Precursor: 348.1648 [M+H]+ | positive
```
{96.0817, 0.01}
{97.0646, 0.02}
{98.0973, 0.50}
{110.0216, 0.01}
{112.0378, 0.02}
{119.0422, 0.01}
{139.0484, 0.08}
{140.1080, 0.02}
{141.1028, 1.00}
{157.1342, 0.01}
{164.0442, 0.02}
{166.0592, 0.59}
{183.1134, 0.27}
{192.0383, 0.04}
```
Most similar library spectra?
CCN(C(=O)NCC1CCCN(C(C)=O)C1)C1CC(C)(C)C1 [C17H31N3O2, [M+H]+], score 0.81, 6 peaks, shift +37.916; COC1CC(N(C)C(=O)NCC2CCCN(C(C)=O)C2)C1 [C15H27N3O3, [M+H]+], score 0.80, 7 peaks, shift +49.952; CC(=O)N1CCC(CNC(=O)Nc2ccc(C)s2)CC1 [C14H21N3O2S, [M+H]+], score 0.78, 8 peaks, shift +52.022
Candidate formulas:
C13H27F2NO5S (-0.8 ppm), C10H26ClN5O6 (+1.0 ppm), C14H20F3N5O2 (+1.8 ppm), C9H21ClF3N9 (+4.2 ppm), C14H29ClF2NO2P (-5.0 ppm); 51 CHNOPSFCl formulas within 10 ppm
Composition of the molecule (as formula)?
C14H20F3N5O2
Which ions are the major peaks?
192.0383 C6H5F3N3O+; 183.1134 C9H15N2O2+; 166.0592 C5H7F3N3+; 141.1028 C7H13N2O+; 98.0973 C6H12N+
Candidate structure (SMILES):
CC(=O)N1CCC(CNC(=O)Nc2cnn(CC(F)(F)F)c2)CC1
Instrument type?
Bruker timsTOF Pro 2
Energy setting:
40 eV
Collision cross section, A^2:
177.4
